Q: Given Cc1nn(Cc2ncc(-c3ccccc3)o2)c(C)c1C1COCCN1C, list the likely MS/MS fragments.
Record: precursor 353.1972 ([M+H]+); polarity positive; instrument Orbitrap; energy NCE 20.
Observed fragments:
strong (>30%): 158.0601 [C10H8NO+] 353.1971 [C20H25N4O2+]
medium (5-30%): 123.0917 [C7H11N2+] 195.1368 280.1450 [C17H18N3O+]
weak (<5%): 58.0651 [C3H8N+] 194.1289 [C10H16N3O+] 215.1183
